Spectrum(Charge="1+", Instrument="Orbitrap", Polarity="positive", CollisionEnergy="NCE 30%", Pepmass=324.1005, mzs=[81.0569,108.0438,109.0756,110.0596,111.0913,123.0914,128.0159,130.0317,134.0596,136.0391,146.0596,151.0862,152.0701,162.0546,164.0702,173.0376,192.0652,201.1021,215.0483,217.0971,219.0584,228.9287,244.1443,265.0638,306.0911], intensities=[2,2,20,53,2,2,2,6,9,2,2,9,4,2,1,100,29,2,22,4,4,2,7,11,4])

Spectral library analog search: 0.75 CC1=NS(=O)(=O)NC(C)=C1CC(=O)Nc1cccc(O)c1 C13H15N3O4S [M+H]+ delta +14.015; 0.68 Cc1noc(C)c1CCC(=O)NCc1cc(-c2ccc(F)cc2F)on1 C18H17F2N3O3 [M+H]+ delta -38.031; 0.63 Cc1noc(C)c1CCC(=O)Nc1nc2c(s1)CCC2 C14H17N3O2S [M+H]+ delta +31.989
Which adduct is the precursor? [M+H]+
Formulas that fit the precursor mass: C12H19FNO6P (-0.6 ppm), C14H17N3O4S (-2.3 ppm), C14H20ClF2NOS (+3.1 ppm); 32 CHNOPSFCl formulas within 5 ppm
Elemental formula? C14H17N3O4S
Fragment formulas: 265.0638 C12H13N2O3S+, 215.0483 C8H11N2O3S+, 173.0376 C6H9N2O2S+, 110.0596 C6H8NO+, 109.0756 C6H9N2+
Groups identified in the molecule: amide; phenol; sulfonamide; benzene ring
Can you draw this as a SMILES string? CC1=NS(=O)(=O)NC(C)=C1CCC(=O)Nc1ccc(O)cc1
